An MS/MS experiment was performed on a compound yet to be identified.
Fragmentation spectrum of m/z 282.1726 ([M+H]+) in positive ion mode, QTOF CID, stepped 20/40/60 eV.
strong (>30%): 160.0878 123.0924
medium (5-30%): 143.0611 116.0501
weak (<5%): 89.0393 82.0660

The [M+H]+ assignment implies a neutral mass of 282.1726 - 1.0073 = 281.1653 Da.
Tolerance 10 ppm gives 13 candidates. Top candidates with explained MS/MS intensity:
C13H20FN5O +0.5 ppm, 88%
C16H19N5 +4.5 ppm, 99%
C13H23N5S -7.4 ppm, 88%
Selected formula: C16H19N5 (error +4.5 ppm, RDBE 10).
Main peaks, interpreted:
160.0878 C9H10N3+, loss of C7H10N2
143.0611 C9H7N2+, loss of C7H13N3
123.0924 C7H11N2+, loss of C9H9N3
Taken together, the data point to Cc1ccc2ncnc(NC(C)c3cn(C)nc3C)c2c1 (C16H19N5).
